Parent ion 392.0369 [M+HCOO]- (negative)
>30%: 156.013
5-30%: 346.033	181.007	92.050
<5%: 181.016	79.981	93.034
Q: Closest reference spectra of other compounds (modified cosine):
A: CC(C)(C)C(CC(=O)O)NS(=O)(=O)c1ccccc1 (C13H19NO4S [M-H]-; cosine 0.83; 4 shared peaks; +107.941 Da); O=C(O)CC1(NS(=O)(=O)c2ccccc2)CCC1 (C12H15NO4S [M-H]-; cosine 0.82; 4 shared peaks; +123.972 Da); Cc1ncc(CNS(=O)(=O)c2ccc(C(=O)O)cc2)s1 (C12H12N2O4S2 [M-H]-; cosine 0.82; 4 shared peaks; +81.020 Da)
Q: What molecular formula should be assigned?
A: C15H13N3O3S2
Q: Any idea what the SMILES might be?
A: S(=O)(=O)(c1ccccc1)N(CC(N)=O)c1nc2ccccc2s1
Q: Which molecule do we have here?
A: 2-[N-(1,3-benzothiazol-2-yl)benzenesulfonamido]acetamide
Q: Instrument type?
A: Bruker timsTOF Pro 2
Q: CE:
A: 20/40/60 eV combined
Q: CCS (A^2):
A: 186.6
